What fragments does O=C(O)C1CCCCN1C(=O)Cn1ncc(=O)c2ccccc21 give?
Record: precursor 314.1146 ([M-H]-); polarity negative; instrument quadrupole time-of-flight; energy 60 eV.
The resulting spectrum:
- Dominant [30-100%]: 102.0345	128.0718 [C6H10NO2-]	145.0405 [C8H5N2O-]
- Intermediate [5-30%]: 92.0500 [C6H6N-]	117.0465 [C7H5N2-]	130.0291 [C8H4NO-]	131.0377
- Minor [0-5%]: 118.0298 [C7H4NO-]
